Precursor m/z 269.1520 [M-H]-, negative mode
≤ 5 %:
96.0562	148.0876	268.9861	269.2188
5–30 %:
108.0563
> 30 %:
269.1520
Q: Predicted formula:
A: C14H18N6
Q: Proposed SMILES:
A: Cc1nc(C2CN(c3ncnc4c3CCCC4)C2)n[nH]1
Q: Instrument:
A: Orbitrap ID-X
Q: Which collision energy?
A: NCE 20%
